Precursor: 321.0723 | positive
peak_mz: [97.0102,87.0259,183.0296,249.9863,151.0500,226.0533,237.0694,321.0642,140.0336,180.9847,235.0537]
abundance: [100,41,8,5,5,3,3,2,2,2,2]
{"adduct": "[M+H]+", "formula": "C15H16N2O2S2", "fragments": "237.0694 C11H13N2O2S+; 151.0500 C7H7N2O2+; 97.0102 C5H5S+; 87.0259 C4H7S+", "groups": "amide, thioether, pyridine, thiophene", "smiles": "O=C(NCc1cccs1)c1cccnc1OC1CCSC1", "instrument": "Orbitrap ID-X", "collision_energy": "NCE 20%"}
